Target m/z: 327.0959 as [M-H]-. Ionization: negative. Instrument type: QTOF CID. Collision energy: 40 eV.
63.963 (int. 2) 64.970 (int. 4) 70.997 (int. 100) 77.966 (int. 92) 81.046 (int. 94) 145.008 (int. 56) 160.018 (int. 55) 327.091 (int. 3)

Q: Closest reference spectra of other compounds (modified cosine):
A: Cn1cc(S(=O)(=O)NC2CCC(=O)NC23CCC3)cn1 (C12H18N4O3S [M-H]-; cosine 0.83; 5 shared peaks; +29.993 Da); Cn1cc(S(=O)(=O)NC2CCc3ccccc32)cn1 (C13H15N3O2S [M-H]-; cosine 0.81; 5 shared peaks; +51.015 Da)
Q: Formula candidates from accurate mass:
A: C9H17FN4O8 (+0.4 ppm), C13H26ClO3PS (+0.9 ppm), C13H20N4O2S2 (+1.2 ppm), C10H13FN8O4 (-3.7 ppm), C12H16N4O7 (+3.9 ppm); 72 CHNOPSFCl formulas within 10 ppm
Q: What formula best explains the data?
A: C13H20N4O2S2
Q: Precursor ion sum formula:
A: C13H19N4O2S2-
Q: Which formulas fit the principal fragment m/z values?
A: 160.018 C4H6N3O2S-, 145.008 C4H5N2O2S-, 81.046 C4H5N2-, 77.966 NO2S-, 64.970 HO2S-
Q: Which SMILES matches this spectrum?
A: Cn1cc(S(=O)(=O)NCCc2csc(C(C)(C)C)n2)cn1
